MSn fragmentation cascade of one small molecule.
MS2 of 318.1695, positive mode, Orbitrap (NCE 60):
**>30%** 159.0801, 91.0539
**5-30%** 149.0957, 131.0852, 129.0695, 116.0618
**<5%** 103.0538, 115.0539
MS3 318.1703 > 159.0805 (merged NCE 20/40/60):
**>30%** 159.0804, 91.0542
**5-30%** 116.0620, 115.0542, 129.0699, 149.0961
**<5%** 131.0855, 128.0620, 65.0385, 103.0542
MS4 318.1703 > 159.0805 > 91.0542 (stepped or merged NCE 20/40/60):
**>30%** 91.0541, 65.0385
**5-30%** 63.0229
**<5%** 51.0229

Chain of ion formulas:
C18H24NO4+ -(C7H13NO3)-> C11H11O+ -(C4H4O)-> C7H7+
Which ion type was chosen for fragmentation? [M+H]+. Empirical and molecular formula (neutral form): C18H23NO4. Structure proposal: COCC1(C(=O)O)CCN(C(=O)c2ccc3c(c2)CCCC3)C1.
